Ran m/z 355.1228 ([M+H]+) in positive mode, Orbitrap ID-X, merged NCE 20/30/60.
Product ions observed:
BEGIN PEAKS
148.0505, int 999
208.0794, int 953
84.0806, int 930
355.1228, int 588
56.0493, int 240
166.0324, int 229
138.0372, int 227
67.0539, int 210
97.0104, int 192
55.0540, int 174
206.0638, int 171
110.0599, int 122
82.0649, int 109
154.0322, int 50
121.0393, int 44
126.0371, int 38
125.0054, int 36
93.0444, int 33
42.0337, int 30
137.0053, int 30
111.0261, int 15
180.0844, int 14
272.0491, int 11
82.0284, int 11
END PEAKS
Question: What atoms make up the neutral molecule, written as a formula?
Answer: C18H18N4O2S
Question: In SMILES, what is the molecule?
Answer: O=C(Cc1cccs1)N1CCC(n2cnc3ncccc3c2=O)CC1
